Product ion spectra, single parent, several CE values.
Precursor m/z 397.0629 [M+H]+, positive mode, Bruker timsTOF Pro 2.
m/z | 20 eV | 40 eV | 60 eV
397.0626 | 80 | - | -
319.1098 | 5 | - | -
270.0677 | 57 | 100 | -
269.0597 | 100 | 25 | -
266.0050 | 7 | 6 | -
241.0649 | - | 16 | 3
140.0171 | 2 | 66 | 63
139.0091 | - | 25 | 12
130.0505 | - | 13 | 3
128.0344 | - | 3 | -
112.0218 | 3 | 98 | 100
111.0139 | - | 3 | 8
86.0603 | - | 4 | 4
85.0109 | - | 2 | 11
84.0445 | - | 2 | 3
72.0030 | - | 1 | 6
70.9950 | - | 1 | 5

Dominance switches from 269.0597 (C11H13N2O4S+) to 112.0218 (C5H6NS+) across the collision energy range.
formula	C17H17ClN2O5S
smiles	Cc1nc(COc2ccc(Cl)cc2)sc1C(=O)N1CCOC(C(=O)O)C1
